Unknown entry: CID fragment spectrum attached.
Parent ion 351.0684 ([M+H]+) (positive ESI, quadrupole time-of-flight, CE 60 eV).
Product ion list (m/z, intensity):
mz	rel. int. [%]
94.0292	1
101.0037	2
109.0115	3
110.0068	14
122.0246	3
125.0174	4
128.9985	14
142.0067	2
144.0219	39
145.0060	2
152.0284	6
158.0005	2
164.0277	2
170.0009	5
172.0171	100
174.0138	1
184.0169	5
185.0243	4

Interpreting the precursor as [M+H]+ gives M = 351.0684 - 1.0073, i.e. 350.0611 Da.
Within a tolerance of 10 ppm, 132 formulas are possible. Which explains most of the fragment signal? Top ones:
C10H12F2N6O4S +0.7 ppm, 100%
C15H15ClN4O2S +2.0 ppm, 100%
C13H14N6O2S2 -2.4 ppm, 100%
C14H15N4O3PS +2.5 ppm, 100%
Tied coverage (C15H15ClN4O2S / C13H14N6O2S2). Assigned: C15H15ClN4O2S | +2.0 ppm | RDBE 10
Which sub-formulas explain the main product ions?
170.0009 C7H5ClNO2+, loss of C8H11N3S
152.0284 C6H6N3S+, loss of C9H10ClNO2
What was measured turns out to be COc1cc(NCc2nc(-c3cccs3)n[nH]2)c(OC)cc1Cl, i.e. C15H15ClN4O2S.
